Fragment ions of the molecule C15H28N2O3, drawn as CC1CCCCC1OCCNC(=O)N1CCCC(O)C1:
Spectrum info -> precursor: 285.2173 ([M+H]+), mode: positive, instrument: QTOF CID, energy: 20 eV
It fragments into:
mz:285.218 int:0.35 C15H29N2O3+, mz:189.124 int:1.00 C8H17N2O3+, mz:171.113 int:0.46 C8H15N2O2+, mz:128.071 int:0.13 C6H10NO2+, mz:102.092 int:0.06 C5H12NO+, mz:97.102 int:0.02 C7H13+, mz:84.081 int:0.02 C5H10N+
Ion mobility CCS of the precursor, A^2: 168.3
